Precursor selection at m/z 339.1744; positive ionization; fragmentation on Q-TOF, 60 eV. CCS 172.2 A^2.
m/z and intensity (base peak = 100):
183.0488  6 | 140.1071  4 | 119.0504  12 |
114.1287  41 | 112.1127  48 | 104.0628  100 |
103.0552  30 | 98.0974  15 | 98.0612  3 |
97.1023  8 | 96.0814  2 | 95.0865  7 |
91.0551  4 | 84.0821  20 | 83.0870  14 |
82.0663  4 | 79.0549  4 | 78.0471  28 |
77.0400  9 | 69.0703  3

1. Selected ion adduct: [M+H]+
2. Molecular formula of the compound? C17H26N2O3S
3. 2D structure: CC1CCCN(C(=O)NCc2cccc(CS(C)(=O)=O)c2)CC1
